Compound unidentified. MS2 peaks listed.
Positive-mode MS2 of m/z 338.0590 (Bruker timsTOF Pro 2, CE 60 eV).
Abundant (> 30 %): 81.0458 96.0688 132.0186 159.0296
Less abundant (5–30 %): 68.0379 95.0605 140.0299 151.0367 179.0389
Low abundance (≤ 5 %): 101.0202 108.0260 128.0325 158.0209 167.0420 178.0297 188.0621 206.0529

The [M+H]+ assignment implies a neutral mass of 338.0590 - 1.0073 = 337.0517 Da.
Formula: C12H11F4N3O2S, +2.7 ppm, RDBE 7 (one of 102 candidates at 10 ppm).
MS2 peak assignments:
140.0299 C7H4F2N+, loss of C5H8F2N2O2S
96.0688 C5H8N2+, loss of C7H4F4NO2S
95.0605 C5H7N2+, loss of C7H5F4NO2S
68.0379 C3H4N2+, loss of C9H8F4NO2S
Explained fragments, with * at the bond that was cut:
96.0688 *c1cnn(CC)c1
95.0605 *c1cnn(CC)c1
68.0379 *c1cnn(*)c1
The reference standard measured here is 1-ethyl-N-[4-fluoro-2-(trifluoromethyl)phenyl]-1H-pyrazole-4-sulfonamide, C12H11F4N3O2S, CCn1cc(S(=O)(=O)Nc2ccc(F)cc2C(F)(F)F)cn1.
